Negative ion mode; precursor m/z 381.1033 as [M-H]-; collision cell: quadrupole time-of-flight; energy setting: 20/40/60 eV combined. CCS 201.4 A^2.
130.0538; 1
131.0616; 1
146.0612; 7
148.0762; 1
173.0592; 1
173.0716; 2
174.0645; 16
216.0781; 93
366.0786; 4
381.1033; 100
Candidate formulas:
C13H17F3N4O6 (+1.5 ppm), C19H18N4O3S (+1.6 ppm), C14H16F2N8OS (-7.9 ppm), C10H25F2N4O3PS2 (+8.4 ppm), C13H22F4O6S (+8.5 ppm); 152 CHNOPSFCl formulas within 10 ppm
Elemental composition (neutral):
C19H18N4O3S
Formula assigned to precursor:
C19H17N4O3S-
Exercise: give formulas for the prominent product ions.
366.0786 C18H14N4O3S-; 146.0612 C9H8NO-
Annotation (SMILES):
COc1ccc(-c2nsc(NC(=O)c3cc(NC(C)=O)ccc3C)n2)cc1
